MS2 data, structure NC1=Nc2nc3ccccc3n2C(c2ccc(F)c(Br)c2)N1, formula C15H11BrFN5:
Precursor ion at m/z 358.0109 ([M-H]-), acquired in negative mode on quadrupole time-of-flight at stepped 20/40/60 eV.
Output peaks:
over 30%: 132.057 / 157.052. 5 to 30%: 315.990 / 358.012.
CCS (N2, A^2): 171.4
